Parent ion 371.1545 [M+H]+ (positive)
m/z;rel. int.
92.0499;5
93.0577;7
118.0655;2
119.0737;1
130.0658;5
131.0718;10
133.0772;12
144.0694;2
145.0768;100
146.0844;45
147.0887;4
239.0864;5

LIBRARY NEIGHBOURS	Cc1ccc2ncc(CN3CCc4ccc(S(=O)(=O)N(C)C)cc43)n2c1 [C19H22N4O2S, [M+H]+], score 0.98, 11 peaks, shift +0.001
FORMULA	C19H22N4O2S
SMILES	CCNS(=O)(=O)c1ccc2c(c1)N(Cc1cnc3cc(C)ccn13)CC2
NAME	N-ethyl-1-({7-methylimidazo[1,2-a]pyridin-3-yl}methyl)-2,3-dihydro-1H-indole-6-sulfonamide
INSTRUMENT	Bruker timsTOF Pro 2
COLLISION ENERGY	60 eV
CCS	185.4
